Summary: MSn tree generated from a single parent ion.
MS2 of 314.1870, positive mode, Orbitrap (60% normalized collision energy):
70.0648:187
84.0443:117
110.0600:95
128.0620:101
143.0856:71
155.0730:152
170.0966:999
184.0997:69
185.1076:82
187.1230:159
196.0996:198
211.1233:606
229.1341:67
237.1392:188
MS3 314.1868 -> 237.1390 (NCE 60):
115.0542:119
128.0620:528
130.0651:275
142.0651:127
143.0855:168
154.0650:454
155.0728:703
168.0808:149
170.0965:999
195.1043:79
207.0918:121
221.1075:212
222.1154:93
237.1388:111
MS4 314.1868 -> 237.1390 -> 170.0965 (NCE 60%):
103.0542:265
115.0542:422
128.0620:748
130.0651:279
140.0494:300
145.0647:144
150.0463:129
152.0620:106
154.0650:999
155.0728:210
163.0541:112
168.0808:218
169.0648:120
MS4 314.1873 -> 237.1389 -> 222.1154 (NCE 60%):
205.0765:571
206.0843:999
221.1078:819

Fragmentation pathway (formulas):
C18H24N3O2+ -(C2H7NO2)-> C16H17N2+ -(C4H5N)-> C12H12N+
C18H24N3O2+ -(C2H7NO2)-> C16H17N2+ -(CH3)-> C15H14N2+
adduct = [M+H]+
formula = C18H23N3O2
smiles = Cc1cc(C)c2ccnc(N3CC(O)C(CC(N)=O)C3)c2c1C
